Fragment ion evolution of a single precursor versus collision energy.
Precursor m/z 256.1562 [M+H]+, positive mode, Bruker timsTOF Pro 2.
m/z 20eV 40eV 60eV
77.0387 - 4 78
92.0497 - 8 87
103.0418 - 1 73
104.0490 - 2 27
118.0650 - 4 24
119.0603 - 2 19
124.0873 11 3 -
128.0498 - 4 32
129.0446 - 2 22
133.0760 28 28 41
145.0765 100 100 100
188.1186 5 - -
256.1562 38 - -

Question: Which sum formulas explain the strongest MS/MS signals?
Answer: 145.0765 C9H9N2+, 133.0760 C8H9N2+, 129.0446 C8H5N2+, 128.0498 C9H6N+, 124.0873 C6H10N3+, 119.0603 C7H7N2+, 77.0387 C6H5+
Question: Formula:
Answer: C14H17N5
Question: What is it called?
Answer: [(1-methyl-1H-1,3-benzodiazol-2-yl)methyl][2-(1H-pyrazol-1-yl)ethyl]amine
Question: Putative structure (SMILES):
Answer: Cn1c(CNCCn2cccn2)nc2ccccc21
